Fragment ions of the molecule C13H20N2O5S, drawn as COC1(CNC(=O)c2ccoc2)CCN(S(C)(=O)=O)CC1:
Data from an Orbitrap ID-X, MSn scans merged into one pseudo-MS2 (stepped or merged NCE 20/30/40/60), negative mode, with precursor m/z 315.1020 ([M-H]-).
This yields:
41.998|17 [CNO-] 61.970|12 [NOS-] 63.962|41 [O2S-] 67.019|20 [C4H3O-] 78.973|70 [HNO2S-] 78.986|100 [CH3O2S-] 93.997|70 [CH4NO2S-] 110.024|11 [C5H4NO2-] 169.032|16 205.098|38 [C11H13N2O2-] 283.075|64 [C12H15N2O4S-] 315.102|82 [C13H19N2O5S-]
